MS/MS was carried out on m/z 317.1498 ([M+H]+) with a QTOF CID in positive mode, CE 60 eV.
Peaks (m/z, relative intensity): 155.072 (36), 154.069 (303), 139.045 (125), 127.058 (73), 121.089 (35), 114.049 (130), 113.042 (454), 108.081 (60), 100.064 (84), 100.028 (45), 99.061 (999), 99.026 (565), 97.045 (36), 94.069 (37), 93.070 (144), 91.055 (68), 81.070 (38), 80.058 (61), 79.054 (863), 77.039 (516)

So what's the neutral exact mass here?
316.1421
Elemental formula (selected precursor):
C15H23F2N2OS+
What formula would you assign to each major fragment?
154.069 C8H12NS+, 139.045 C7H9NS+, 108.081 C7H10N+, 99.061 C6H8F+, 97.045 C6H6F+, 81.070 C6H9+, 79.054 C6H7+, 77.039 C6H5+
m/z 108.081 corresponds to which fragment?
C7H10N+
How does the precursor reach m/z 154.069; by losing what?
C7H11F2NO
Proposed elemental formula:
C15H22F2N2OS
Double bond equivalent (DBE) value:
5
Functional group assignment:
amide, thiazole
SMILES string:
CC(C)(C)c1csc(CNC(=O)C2CCC(F)(F)CC2)n1
